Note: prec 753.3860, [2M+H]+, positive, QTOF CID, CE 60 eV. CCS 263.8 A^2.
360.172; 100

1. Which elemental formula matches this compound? C22H24N4O2
2. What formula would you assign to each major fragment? 360.172 C22H22N3O2+
3. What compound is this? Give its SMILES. NC(=O)c1cn(CC(=O)N2CCCCCC2c2ccncc2)c2ccccc12
